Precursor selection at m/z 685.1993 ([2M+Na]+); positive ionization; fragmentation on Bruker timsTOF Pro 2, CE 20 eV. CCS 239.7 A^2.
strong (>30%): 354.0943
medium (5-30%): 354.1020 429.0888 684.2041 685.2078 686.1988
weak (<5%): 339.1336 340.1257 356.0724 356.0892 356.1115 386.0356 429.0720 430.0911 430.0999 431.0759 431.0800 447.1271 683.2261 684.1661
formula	C17H17NO6
fragments	354.0943 C17H17NNaO6+
rdbe	10
